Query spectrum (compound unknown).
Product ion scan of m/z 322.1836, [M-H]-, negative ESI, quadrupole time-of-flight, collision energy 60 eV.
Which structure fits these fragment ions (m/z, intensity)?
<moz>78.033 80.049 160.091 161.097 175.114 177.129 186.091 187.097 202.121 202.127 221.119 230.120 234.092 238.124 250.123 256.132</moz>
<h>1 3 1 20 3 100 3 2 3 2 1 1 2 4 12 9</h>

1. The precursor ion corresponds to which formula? C18H25FNO3-
2. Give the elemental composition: C18H26FNO3
3. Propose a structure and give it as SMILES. CC(C)c1cc(C(=O)N2CC(F)CC2CO)c(O)c(C(C)C)c1
